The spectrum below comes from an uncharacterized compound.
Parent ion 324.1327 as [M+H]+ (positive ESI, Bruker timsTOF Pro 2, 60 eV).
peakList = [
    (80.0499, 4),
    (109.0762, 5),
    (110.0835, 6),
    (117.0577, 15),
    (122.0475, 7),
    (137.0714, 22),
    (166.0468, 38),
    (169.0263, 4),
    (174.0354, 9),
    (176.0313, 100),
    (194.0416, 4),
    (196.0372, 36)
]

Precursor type [M+H]+; M(neutral) = 324.1327 - 1.0073 = 323.1254 Da.
Taking C16H16F3N3O from the 43 candidates at 10 ppm (+2.7 ppm error, RDBE 9).
Proposed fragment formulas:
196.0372 C10H5F3N+, loss of C6H12N2O
174.0354 C10H5FNO+, loss of C6H12F2N2
169.0263 C9H4F3+, loss of C7H13N3O
166.0468 C9H6F2N+, loss of C7H11FN2O
137.0714 C7H9N2O+, loss of C9H8F3N
122.0475 C6H6N2O+, loss of C10H11F3N
117.0577 C8H7N+, loss of C8H10F3N2O
110.0835 C6H10N2+, loss of C10H7F3NO
109.0762 C6H9N2+, loss of C10H8F3NO
Match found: C16H16F3N3O / Cc1nn(C)c(C)c1C(=O)N1CCc2c1cccc2C(F)(F)F
